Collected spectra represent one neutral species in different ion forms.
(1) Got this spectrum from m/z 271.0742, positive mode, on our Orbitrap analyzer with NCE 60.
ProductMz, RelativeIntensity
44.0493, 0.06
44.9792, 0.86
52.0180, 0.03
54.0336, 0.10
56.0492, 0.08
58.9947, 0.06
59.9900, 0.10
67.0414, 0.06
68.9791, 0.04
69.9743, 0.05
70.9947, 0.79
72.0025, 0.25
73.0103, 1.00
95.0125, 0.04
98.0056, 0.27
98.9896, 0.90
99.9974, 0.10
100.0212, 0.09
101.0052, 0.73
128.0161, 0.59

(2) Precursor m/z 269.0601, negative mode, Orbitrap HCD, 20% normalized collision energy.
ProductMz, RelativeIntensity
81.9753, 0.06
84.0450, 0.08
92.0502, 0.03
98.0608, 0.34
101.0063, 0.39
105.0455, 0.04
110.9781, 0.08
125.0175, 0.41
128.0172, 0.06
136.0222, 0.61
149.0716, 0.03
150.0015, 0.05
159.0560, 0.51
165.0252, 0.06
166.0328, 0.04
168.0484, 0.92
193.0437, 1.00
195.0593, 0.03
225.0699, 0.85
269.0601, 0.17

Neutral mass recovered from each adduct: 270.0669 from 271.0742 as [M+H]+; 270.0674 from 269.0601 as [M-H]-.
Formula	C11H14N2O4S
Fragments	from the [M-H]- precursor, 225.0699 C10H13N2O2S-, 193.0437 C9H9N2OS-, 125.0175 C5H5N2S-, 110.9781 C4HNOS-, 98.0608 C5H8NO-
Smiles	COc1nscc1CN(C)C(=O)C1(C(=O)O)CC1
